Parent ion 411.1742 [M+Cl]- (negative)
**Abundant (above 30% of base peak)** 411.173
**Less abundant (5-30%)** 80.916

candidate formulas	C10H30ClFN10S (-0.1 ppm), C22H29FO4 (-0.5 ppm), C23H25FN4 (-4.1 ppm); 27 CHNOPSFCl formulas within 5 ppm
formula	C22H29FO4
instrument	Orbitrap ID-X
collision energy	NCE 15
